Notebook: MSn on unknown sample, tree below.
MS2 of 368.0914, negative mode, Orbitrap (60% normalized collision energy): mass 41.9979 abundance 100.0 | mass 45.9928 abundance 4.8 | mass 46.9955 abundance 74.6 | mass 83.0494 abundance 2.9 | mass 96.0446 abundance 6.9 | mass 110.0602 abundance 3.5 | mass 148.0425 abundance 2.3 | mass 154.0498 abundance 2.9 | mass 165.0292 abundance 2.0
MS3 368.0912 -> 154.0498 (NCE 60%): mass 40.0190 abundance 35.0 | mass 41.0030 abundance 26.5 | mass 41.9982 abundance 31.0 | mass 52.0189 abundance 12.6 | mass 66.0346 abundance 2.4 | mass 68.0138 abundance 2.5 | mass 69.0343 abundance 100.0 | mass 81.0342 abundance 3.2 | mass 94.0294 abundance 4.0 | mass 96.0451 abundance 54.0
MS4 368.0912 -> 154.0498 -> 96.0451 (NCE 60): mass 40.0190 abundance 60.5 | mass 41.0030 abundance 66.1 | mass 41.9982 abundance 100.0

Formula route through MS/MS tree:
C15H18N3O6S- -(C8H10N2O3S)-> C7H8NO3- -(C2H2O2)-> C5H6NO-
PRECURSOR_TYPE: [M-H]-. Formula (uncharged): C15H19N3O6S. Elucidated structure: N(C(=O)CCNC(=O)c1ccc([N+](=O)[O-])cc1)C(CCSC)C(=O)O.
